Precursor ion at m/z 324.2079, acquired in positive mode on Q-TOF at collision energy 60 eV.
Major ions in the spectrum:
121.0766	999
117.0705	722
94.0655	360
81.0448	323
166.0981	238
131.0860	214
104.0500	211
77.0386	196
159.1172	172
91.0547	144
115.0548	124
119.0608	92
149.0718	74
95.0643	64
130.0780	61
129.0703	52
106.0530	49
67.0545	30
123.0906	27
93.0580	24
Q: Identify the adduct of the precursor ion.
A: [M+H]+
Q: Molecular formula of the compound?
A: C20H25N3O
Q: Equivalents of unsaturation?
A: 10
Q: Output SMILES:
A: CC(NC(=O)C1CCn2cncc2C1)c1ccc2c(c1)CCCC2
